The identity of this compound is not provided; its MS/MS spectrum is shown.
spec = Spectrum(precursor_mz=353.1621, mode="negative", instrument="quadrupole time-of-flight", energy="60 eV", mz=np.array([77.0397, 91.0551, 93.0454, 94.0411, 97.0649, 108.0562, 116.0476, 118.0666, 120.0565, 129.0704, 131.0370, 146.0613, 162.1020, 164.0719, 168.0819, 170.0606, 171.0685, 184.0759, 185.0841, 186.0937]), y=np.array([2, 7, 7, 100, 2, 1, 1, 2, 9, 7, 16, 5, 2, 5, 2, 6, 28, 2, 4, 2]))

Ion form [M-H]-; neutral M computed as 353.1621 + 1.0073 = 354.1694.
The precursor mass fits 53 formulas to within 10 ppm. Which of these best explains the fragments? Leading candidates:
C19H22N4O3 +0.5 ppm, 100%
C16H23FN4O4 -2.7 ppm, 100%
C13H23N8O2P +3.4 ppm, 100%
C17H27N2O4P -4.1 ppm, 100%
Result: C19H22N4O3 (+0.5 ppm, RDBE 11). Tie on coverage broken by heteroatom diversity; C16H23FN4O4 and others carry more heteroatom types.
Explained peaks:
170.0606 C11H8NO-, loss of C8H13N3O2
164.0719 C9H10NO2-, loss of C10H11N3O
146.0613 C9H8NO-, loss of C10H13N3O2
120.0565 C6H6N3-, loss of C13H15NO3
94.0411 C4H4N3-, loss of C15H17NO3
93.0454 C5H5N2-, loss of C14H16N2O3
91.0551 C7H7-, loss of C12H14N4O3
The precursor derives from 2-{N-benzyl-1-[1-(pyrazin-2-yl)piperidin-4-yl]formamido}acetic acid (C19H22N4O3), SMILES c1(CN(CC(=O)O)C(=O)C2CCN(c3cnccn3)CC2)ccccc1.
